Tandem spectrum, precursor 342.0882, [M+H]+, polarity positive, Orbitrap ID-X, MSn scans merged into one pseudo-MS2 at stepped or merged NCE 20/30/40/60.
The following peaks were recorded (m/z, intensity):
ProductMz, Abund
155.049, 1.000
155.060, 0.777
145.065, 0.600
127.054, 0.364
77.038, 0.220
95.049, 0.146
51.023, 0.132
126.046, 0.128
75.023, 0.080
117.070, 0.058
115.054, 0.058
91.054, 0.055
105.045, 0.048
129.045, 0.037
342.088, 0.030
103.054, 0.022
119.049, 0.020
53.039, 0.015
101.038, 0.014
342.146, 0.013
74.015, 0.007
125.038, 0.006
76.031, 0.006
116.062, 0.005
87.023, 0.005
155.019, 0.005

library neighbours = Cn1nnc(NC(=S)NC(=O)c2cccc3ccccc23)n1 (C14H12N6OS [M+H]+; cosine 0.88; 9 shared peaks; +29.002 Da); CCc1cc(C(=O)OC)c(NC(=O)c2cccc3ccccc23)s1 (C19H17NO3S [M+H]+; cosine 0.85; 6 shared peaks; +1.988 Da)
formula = C19H16ClNO3
smiles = c1(C(=O)Nc2cc(Cl)c(OC)cc2OC)cccc2ccccc12
